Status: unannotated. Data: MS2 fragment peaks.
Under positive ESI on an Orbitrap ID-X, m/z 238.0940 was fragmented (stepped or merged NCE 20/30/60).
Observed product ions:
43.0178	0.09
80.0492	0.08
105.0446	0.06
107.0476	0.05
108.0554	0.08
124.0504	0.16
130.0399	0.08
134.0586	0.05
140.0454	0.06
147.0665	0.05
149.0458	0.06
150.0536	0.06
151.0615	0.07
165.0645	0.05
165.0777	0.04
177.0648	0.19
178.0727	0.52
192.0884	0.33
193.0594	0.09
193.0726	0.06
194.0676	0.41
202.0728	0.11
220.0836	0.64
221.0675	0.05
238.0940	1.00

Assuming [M+H]+, what neutral mass results? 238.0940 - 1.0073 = 237.0867 Da.
Candidates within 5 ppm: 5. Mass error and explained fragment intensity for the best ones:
C9H11N5O3 +2.3 ppm, 97%
C6H12FN5O4 -2.6 ppm, 70%
C9H19NO2S2 +4.2 ppm, 42%
C7H16N3O4P -4.7 ppm, 27%
Result: C9H11N5O3 explains the most MS/MS signal at +2.3 ppm, RDBE 7.
Sub-formulas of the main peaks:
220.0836 C9H10N5O2+, loss of water (H2O)
202.0728 C9H8N5O+, loss of two waters (H4O2)
194.0676 C7H8N5O2+, loss of C2H4O
193.0594 C7H7N5O2+, loss of C2H5O
192.0884 C8H10N5O+, loss of CH2O2
178.0727 C7H8N5O+, loss of C2H4O2
151.0615 C6H7N4O+, loss of C3H5NO2
149.0458 C6H5N4O+, loss of C3H7NO2
43.0178 C2H3O+, loss of C7H9N5O2
Candidate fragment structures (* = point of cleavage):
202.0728 *C(C)C(*)c1cnc2[nH]c(N)nc(=O)c2n1
194.0676 *C(O)c1cnc2[nH]c(N)nc(=O)c2n1
193.0594 *C(O)c1cnc2[nH]c(N)nc(=O)c2n1
178.0727 *C(*)c1cnc2[nH]c(N)nc(=O)c2n1
With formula C9H11N5O3, the structure that explains the spectrum is CC(O)C(O)c1cnc2[nH]c(N)nc(=O)c2n1.
